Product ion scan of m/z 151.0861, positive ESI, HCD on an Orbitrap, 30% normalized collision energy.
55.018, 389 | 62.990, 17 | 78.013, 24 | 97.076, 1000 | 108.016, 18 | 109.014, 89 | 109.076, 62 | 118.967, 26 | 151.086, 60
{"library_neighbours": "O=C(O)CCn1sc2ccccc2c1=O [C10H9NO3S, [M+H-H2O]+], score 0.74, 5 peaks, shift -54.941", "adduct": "[M+H-H2O]+", "candidate_formulas": "C8H12N2O2 (-2.9 ppm)", "formula": "C8H12N2O2", "precursor_ion": "C8H11N2O+", "smiles": "Cc1cc(C)n(CCC(=O)O)n1"}
